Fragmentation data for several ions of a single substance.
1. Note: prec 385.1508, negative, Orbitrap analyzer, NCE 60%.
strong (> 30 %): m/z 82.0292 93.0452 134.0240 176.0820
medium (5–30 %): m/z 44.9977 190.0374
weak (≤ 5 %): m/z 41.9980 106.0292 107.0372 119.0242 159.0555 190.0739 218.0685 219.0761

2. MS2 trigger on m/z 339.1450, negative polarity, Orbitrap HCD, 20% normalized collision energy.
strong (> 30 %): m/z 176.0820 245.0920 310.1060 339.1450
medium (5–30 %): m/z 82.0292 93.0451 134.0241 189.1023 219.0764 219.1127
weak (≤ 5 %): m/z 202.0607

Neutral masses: 340.1526 from 385.1508 as [M+HCOO]-; 340.1523 from 339.1450 as [M-H]-.
Formula: C18H20N4O3
Fragments: from the [M+HCOO]- precursor, 190.0374 C9H6N2O3-, 176.0820 C9H10N3O-, 134.0240 C7H4NO2-, 93.0452 C5H5N2-, 82.0292 C4H4NO-
Smiles: CCOc1ccc(NC(=O)N2CCN(c3cccnc3)C(=O)C2)cc1
